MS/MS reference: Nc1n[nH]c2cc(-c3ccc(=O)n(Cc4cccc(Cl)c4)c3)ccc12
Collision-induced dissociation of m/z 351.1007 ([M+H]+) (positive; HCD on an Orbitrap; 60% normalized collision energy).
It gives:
* 125.0151 <55> [C7H6Cl+]
* 155.0603 <5>
* 170.0713 <7>
* 171.0791 <32>
* 172.0743 <4>
* 182.0714 <4> [C11H8N3+]
* 184.0870 <7> [C11H10N3+]
* 197.0822 <59> [C11H9N4+]
* 198.0900 <100> [C11H10N4+]
* 199.0741 <4>
* 225.0774 <11> [C12H9N4O+]
* 226.0852 <30> [C12H10N4O+]
